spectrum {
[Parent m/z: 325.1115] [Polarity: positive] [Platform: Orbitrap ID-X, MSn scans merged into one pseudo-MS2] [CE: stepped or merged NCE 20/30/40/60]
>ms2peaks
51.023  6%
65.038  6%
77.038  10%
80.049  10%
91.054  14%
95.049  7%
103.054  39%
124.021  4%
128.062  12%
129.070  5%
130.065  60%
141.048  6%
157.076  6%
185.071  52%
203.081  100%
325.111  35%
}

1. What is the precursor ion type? [M+H]+
2. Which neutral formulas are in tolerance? C13H21FO6S (-0.2 ppm), C17H16N4OS (-0.8 ppm), C11H19Cl2FN6 (+3.1 ppm), C10H13FN10S (+4.0 ppm); 31 CHNOPSFCl formulas within 5 ppm
3. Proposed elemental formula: C17H16N4OS
4. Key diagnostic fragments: 77.038 = phenyl
5. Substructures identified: amide; benzene ring; thiophene; pyrazole
6. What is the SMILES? Cc1ccc(-c2cc(C(=O)NN=Cc3sccc3C)[nH]n2)cc1
